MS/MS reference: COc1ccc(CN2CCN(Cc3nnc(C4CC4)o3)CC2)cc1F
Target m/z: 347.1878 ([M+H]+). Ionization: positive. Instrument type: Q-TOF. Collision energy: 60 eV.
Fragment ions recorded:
strong (>30%): 139.056 [C8H8FO+]
medium (5-30%): 105.035 77.040 96.038 [C6H5F+]
weak (<5%): 109.046 [C7H6F+] 124.033 91.055 99.092 [C5H11N2+]
CCS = 182.6
